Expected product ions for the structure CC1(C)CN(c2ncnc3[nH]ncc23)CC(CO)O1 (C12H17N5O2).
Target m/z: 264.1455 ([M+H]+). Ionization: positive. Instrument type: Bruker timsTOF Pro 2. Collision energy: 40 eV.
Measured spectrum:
109.0518 4
121.0525 7 C5H5N4+
135.0679 13
136.0634 7 C5H6N5+
148.0626 46 C6H6N5+
149.0737 10
162.0785 23 C7H8N5+
174.0784 15 C8H8N5+
190.1097 16 C9H12N5+
264.1462 100 C12H18N5O2+
